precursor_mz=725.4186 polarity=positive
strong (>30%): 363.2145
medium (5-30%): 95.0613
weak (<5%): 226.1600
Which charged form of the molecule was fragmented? [2M+H]+. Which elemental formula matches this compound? C17H26N6O3. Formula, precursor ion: C34H53N12O6+. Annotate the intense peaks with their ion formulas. 363.2145 C17H27N6O3+, 95.0613 C5H7N2+. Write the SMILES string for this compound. c1(C(C)C)noc(C(NC(=O)NCc2c[nH]nc2C)C2CCOCC2)n1. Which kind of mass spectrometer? Bruker timsTOF Pro 2. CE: 20 eV. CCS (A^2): 267.7.
